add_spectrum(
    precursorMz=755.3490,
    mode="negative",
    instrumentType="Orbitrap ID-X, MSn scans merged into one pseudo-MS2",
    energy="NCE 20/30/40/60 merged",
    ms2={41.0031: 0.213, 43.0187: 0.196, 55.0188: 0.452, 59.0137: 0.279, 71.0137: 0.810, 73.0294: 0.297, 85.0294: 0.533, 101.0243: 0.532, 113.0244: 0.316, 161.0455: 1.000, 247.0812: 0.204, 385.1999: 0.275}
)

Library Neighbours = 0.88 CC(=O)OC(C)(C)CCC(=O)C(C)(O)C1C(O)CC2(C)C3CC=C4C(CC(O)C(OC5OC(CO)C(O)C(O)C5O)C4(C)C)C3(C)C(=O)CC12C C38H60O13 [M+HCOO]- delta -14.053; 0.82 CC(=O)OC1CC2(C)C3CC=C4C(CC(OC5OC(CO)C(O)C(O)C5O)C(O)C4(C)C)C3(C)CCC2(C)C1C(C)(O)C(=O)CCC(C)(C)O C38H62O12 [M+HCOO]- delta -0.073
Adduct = [M+HCOO]-
Formula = C36H54O14
Diagnostic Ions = 113.0244 = hexuronic-acid or hexose ring fragment; 59.0137 = acetate or sugar cross-ring ion
Rdbe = 10
Np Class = Terpenoids / Steroids
Name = Strophanthin K
Smiles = COC1CC(OC2CCC3(C=O)C4CCC5(C)C(C6=CC(=O)OC6)CCC5(O)C4CCC3(O)C2)OC(C)C1OC1OC(CO)C(O)C(O)C1O
Reported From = Strophanthus kombe, Adonis tianschanica, Adonis mongolica
